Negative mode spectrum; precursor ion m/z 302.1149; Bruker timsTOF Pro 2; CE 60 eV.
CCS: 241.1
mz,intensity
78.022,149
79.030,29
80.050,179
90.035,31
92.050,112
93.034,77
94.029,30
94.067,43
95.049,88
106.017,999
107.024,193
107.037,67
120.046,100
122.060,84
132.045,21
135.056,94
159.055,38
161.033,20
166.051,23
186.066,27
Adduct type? [M-H]-
Formula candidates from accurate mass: C15H17N3O4 (+0.9 ppm), C10H20F3N3O2S (-2.2 ppm), C13H22FN3S2 (-5.7 ppm), C13H16F3N3O2 (+9.0 ppm); 37 CHNOPSFCl formulas within 10 ppm
What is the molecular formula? C15H17N3O4
Please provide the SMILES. C(C(=O)N1CCc2occc2C1C(=O)O)c1cnn(CC)c1
